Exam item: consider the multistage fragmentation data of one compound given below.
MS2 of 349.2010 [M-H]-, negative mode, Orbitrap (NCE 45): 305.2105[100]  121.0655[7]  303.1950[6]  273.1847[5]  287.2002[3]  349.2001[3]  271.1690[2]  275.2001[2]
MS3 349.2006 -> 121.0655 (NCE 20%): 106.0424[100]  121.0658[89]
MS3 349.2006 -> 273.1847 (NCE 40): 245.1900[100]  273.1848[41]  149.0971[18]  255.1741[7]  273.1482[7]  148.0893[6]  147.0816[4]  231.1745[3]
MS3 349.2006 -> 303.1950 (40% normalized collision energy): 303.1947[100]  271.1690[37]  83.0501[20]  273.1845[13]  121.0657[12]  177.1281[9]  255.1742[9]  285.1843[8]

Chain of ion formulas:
C20H29O5- -(C12H20O4)-> C8H9O-
C20H29O5- -(C2H4O3)-> C18H25O2-
C20H29O5- -(CH2O2)-> C19H27O3-
FORMULA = C20H30O5
SMILES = CC1C2=CC(=O)OC2(O)CC2C1C(O)CC1C(C)(CO)CCCC21C
